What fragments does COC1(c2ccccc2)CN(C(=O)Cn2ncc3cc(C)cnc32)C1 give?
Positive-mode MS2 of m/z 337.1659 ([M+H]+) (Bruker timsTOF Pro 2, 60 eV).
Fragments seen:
[65.040:4] [90.035:10] [C6H4N+] [91.055:14] [C7H7+] [92.050:48] [C6H6N+] [115.055:8] [C9H7+] [117.045:13] [C7H5N2+] [117.058:18] [C8H7N+] [117.071:2] [C9H9+] [118.061:13] [119.061:48] [145.064:10] [C10H9O+] [146.072:100] [C8H8N3+]
